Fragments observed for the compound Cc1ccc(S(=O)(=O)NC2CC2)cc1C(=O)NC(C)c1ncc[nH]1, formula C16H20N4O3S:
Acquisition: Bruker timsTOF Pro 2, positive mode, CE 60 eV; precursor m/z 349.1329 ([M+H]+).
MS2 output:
data = [(95.061, 100.0, "C5H7N2+"), (118.042, 27.6), (90.047, 26.7, "C7H6+"), (89.039, 22.7, "C7H5+"), (130.066, 18.3, "C9H8N+"), (91.054, 10.8, "C7H7+"), (117.034, 6.1, "C8H5O+"), (106.066, 5.7, "C7H8N+"), (128.063, 5.4), (77.039, 4.1, "C6H5+"), (115.055, 3.7), (129.069, 3.3), (164.017, 3.0, "C8H6NOS+"), (79.054, 2.8), (116.062, 2.7), (144.081, 2.6, "C10H10N+"), (107.050, 2.4), (137.006, 2.1, "C7H5OS+"), (127.055, 2.0), (131.086, 2.0)]
